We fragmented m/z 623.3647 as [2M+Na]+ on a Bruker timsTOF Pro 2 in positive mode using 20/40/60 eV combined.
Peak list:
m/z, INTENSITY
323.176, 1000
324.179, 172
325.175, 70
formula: C15H28N2O2S
fragments: 323.176 C15H28N2NaO2S+
